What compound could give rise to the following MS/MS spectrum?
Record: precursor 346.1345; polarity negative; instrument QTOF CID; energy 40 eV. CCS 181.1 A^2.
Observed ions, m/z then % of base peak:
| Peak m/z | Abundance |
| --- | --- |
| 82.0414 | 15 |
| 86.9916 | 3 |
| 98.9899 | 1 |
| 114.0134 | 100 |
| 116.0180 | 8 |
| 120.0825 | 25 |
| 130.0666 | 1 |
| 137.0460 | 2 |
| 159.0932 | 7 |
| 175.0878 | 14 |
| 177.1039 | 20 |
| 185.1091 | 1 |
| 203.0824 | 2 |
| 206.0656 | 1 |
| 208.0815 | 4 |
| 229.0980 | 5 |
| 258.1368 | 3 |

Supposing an [M-H]- ion, M works out to 346.1345 + 1.0073 = 347.1418 Da.
Formula: C16H21N5O2S, +0.5 ppm, RDBE 9 (one of 63 candidates at 10 ppm).
Diagnostic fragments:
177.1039 C10H13N2O-, loss of C6H7N3OS
175.0878 C10H11N2O-, loss of C6H9N3OS
159.0932 C10H11N2-, loss of C6H9N3O2S
120.0825 C8H10N-, loss of C8H10N4O2S
116.0180 C4H6NOS-, loss of C12H14N4O
114.0134 C3H4N3S-, loss of C13H16N2O2
86.9916 C3H3OS-, loss of C13H17N5O
82.0414 C3H4N3-, loss of C13H16N2O2S
Substructure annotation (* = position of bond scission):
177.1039 *NCC(=O)Nc1c(C)cccc1C
175.0878 *NCC(=O)Nc1c(C)cccc1C
120.0825 *Nc1c(C)cccc1C
116.0180 *CNC(=O)C(C)S*
Answer: N-{[(2,6-dimethylphenyl)carbamoyl]methyl}-2-[(4-methyl-4H-1,2,4-triazol-3-yl)sulfanyl]propanamide; C16H21N5O2S; Cc1cccc(C)c1NC(=O)CNC(=O)C(C)Sc1nncn1C
